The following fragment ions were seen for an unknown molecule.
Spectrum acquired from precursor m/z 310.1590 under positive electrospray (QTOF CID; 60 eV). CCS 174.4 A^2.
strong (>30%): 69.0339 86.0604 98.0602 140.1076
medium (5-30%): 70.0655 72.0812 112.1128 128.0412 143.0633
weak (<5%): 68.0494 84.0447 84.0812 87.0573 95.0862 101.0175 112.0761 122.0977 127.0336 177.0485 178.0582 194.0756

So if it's [M+H]+, the molecule itself is 310.1590 - 1.0073 = 309.1517 Da.
Taking C15H23N3O2S from the 27 candidates at 10 ppm (+2.0 ppm error, RDBE 6).
Given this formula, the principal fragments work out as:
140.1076 C8H14NO+, loss of C7H10N2OS
112.1128 C7H14N+, loss of C8H10N2O2S
98.0602 C5H8NO+, loss of C10H16N2OS
86.0604 C4H8NO+, loss of C11H16N2OS
72.0812 C4H10N+, loss of C11H14N2O2S; valine immonium
70.0655 C4H8N+, loss of C11H16N2O2S; pyrrolinium (proline/pyrrolidine immonium)
69.0339 C4H5O+, loss of C11H19N3OS
Candidate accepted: CC(C)c1cnc(NC(=O)C(C(C)C)N2CCCC2=O)s1, C15H23N3O2S.
WARNING: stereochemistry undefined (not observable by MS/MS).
